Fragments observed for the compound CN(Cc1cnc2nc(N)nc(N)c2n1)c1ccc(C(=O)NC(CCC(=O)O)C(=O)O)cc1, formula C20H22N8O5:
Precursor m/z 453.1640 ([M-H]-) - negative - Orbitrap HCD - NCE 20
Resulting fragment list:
128.035 | 89
324.120 | 835
409.172 | 127
435.151 | 88
453.162 | 999
